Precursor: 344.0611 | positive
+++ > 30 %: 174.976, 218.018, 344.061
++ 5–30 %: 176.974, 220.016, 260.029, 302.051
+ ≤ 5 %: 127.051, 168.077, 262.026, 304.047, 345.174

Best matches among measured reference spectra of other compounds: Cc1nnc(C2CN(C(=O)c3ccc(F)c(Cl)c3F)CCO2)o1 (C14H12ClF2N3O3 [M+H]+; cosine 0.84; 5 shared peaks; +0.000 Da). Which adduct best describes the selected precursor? [M+H]+. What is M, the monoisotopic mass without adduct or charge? 343.0535. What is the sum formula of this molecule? C14H12ClF2N3O3. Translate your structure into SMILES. C1COC(c2nnc(C)o2)CN1C(=O)c1cc(F)c(Cl)cc1F. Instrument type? Bruker timsTOF Pro 2. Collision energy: 20 eV. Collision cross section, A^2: 170.5.
